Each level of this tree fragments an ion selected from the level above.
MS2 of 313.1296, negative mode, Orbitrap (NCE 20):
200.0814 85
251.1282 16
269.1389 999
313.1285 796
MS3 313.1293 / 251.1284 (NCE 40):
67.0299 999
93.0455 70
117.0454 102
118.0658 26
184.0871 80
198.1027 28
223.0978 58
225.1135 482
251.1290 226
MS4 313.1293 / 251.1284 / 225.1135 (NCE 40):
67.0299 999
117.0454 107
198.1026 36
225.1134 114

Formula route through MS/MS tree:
C16H17N4O3-, minus CH2O3 gives C15H15N4-, minus C2H2 gives C13H13N4-
adduct: [M-H]-
formula: C16H18N4O3
smiles: O=C(O)c1ccccc1Nc1cc(C)nc(N2CCOCC2)n1
